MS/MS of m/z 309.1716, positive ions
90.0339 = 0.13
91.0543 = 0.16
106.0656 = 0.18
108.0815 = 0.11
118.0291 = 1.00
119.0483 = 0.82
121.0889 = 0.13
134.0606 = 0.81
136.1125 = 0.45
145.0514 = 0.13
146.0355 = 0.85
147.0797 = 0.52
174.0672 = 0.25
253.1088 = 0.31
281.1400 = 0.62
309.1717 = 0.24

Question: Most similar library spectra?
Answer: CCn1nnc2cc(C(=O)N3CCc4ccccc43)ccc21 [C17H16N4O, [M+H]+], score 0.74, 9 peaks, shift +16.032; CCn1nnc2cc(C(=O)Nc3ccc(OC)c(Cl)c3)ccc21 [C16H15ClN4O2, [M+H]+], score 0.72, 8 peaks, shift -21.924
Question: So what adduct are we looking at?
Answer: [M+H]+
Question: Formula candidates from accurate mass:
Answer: C18H20N4O (+2.0 ppm), C10H21F5N4O (+2.5 ppm), C14H25FO6 (+2.6 ppm); 25 CHNOPSFCl formulas within 10 ppm
Question: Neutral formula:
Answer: C18H20N4O
Question: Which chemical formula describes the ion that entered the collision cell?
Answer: C18H21N4O+
Question: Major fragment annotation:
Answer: 281.1400 C16H17N4O+, 253.1088 C14H13N4O+, 174.0672 C9H8N3O+, 147.0797 C10H11O+, 146.0355 C7H4N3O+, 136.1125 C9H14N+, 134.0606 C8H8NO+, 119.0483 C8H7O+
Question: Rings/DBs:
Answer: 11
Question: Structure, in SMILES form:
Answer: C(=O)(c1ccc2c(c1)nnn2CC)N(CC)c1cccc(C)c1
Question: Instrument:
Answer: Bruker timsTOF Pro 2
Question: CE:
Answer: 40 eV
Question: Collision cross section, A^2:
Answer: 176.6
